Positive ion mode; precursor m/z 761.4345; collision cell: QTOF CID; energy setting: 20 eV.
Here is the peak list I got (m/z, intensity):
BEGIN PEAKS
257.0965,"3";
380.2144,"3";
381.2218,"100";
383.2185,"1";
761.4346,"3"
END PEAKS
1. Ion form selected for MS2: [2M+H]+
2. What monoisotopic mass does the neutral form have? 380.2134
3. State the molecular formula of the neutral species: C20H32N2O3S
4. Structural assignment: CC(C)C1CCCC(Nc2cccc(S(=O)(=O)N3CCC(O)CC3)c2)C1
